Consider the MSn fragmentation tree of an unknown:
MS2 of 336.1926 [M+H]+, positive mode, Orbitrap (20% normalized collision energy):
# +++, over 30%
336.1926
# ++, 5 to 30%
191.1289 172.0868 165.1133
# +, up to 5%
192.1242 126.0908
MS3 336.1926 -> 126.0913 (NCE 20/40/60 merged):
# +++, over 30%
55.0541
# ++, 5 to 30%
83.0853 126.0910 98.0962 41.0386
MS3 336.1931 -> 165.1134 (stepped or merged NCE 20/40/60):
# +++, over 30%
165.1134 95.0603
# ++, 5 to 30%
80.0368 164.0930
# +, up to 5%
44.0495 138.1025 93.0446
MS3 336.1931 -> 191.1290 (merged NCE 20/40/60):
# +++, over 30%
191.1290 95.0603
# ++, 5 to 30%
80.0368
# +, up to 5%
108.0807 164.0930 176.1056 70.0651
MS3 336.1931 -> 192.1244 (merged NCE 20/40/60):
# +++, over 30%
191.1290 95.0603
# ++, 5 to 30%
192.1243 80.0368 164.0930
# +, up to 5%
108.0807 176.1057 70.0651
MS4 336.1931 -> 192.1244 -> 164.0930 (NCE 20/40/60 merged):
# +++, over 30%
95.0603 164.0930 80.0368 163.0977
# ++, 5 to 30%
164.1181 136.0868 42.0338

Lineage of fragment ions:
C18H22N7+ -(C10H9N3)-> C8H13N4+
C18H22N7+ -(C8H7N3)-> C10H15N4+
C18H22N7+ -(C9H8N2)-> C9H14N5+ -(C2H4)-> C7H10N5+
Which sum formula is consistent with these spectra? C18H21N7. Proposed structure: CN(C)c1cc(N2CCN(c3ncnc4ccccc34)CC2)ncn1.
